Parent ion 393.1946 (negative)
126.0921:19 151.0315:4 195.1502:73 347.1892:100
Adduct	[M+HCOO]-
Neutral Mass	348.1962
Formula	C18H25FN4O2
Neutral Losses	CH2O2 (formic acid from the adduct) to 347.1892
Smiles	O=C(NCc1ccc(F)cn1)N1CCN(C(=O)C2CCCCC2)CC1
Instrument	Bruker timsTOF Pro 2
Collision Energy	20/40/60 eV combined
Ccs	201.1
